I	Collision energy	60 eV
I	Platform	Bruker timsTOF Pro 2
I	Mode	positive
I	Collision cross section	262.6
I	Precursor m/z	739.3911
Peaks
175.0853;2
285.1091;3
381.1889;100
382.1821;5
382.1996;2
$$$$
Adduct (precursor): [2M+Na]+
neutral_monoisotopic_mass: 358.2005
Composition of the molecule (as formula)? C19H26N4O3
Structure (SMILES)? CCn1ccnc1C1OCCCC1C(=O)NCc1ccc(C)n(C)c1=O
